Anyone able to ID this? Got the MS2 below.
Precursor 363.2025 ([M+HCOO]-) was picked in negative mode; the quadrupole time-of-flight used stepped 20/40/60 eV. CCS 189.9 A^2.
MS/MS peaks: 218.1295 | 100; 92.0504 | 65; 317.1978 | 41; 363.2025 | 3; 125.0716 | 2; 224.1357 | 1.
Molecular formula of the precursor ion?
C18H27N4O4-
What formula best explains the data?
C17H26N4O2
What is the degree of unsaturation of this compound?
7
Canonical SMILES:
C1CC(NC(=O)Cc2cccnc2)CCN1C(=O)NC(C)(C)C
